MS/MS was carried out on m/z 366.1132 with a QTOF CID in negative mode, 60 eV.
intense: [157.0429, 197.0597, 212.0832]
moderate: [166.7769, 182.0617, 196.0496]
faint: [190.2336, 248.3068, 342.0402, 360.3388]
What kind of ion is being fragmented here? [M-H]-. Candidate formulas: C11H20Cl2FN9 (+0.5 ppm), C19H18ClN5O (+1.3 ppm), C17H17N7OS (-2.9 ppm), C9H15F6N7O2 (+3.6 ppm), C14H26NO6PS (-3.7 ppm); 102 CHNOPSFCl formulas within 10 ppm. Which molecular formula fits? C19H18ClN5O. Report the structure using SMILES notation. Clc1cnc(C2CC2)nc1C(=O)Nc1cc(-c2ccnn2C)ccc1C.
